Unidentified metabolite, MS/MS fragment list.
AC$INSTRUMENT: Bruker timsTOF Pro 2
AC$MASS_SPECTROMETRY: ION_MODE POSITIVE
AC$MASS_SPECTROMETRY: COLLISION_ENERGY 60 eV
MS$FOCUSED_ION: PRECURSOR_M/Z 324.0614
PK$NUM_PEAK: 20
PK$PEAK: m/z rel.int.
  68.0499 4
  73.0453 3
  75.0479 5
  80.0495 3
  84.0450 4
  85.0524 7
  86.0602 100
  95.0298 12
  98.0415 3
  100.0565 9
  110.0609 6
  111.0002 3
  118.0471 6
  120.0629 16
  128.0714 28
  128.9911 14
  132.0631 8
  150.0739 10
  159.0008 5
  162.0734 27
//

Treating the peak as [M+H]+ leaves a neutral of 324.0614 - 1.0073 = 323.0541 Da.
83 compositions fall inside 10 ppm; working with C13H13ClF3NO3 (+1.6 ppm; RDBE 6).
Interpretation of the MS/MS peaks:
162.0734 C7H10F2NO+, loss of C6H4ClFO2
128.0714 C6H10NO2+, loss of C7H4ClF3O
120.0629 C5H8F2N+, loss of C8H6ClFO3
95.0298 C3H5F2O+, loss of C10H9ClFNO2
86.0602 C4H8NO+, loss of C9H6ClF3O2
Parts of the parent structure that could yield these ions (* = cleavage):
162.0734 *CC(=O)N1CCC(*)(C(F)F)C1
128.0714 *CC(=O)N1CCC(*)(O)C1
120.0629 *N1CCC(*)(C(F)F)C1
86.0602 *N1CCC(*)(O)C1
Result: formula C13H13ClF3NO3, SMILES O=C(COc1ccc(F)cc1Cl)N1CCC(O)(C(F)F)C1
